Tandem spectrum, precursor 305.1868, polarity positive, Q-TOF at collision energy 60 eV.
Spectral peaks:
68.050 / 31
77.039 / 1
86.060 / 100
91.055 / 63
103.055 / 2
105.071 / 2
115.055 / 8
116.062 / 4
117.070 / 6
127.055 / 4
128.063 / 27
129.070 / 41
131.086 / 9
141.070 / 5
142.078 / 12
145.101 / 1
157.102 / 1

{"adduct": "[M+H]+", "formula": "C17H24N2O3", "smiles": "C1C(O)CNC1C(=O)NCC1(c2ccccc2)CCOCC1"}
